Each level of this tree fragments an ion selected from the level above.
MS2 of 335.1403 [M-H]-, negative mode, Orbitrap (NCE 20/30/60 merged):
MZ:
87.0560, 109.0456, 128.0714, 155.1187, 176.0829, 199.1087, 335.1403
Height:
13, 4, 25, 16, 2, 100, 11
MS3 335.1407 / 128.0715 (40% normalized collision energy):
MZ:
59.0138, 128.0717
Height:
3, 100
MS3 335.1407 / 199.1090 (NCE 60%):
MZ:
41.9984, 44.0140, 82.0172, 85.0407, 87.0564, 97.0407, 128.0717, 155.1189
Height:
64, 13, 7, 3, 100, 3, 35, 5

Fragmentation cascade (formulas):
C17H20FN2O4-, minus C11H10FNO2 gives C6H10NO2-
C17H20FN2O4-, minus C8H5FO gives C9H15N2O3-
FORMULA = C17H21FN2O4
SMILES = CN(CC(=O)N1CCCC(C(=O)O)C1)C(=O)Cc1ccccc1F
